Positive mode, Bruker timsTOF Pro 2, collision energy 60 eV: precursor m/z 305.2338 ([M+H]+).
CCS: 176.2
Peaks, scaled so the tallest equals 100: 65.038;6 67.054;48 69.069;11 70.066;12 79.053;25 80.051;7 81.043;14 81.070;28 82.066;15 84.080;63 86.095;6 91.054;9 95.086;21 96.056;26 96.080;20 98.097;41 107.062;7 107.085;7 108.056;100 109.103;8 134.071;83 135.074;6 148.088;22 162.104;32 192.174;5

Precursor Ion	C17H29N4O+
Fragments	162.104 C9H12N3+, 134.071 C7H8N3+, 108.056 C5H6N3+, 98.097 C6H12N+, 96.056 C4H6N3+, 84.080 C5H10N+, 81.070 C6H9+, 67.054 C5H7+
Formula	C17H28N4O
Groups	alcohol, tertiary amine, aniline nitrogen, piperidine
Name	1-cyclopentyl-3-{4-[(pyridazin-3-yl)amino]piperidin-1-yl}propan-2-ol
Smiles	OC(CC1CCCC1)CN1CCC(Nc2cccnn2)CC1
